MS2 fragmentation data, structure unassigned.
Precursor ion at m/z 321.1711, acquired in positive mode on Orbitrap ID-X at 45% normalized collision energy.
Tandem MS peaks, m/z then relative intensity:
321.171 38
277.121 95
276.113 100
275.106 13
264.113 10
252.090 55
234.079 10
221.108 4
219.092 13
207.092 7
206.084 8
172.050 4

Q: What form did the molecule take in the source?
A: [M+H]+
Q: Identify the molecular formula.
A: C19H20N4O
Q: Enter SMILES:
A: CN(C)Cc1ccc(-c2nc3cccc4c3n2CCNC4=O)cc1
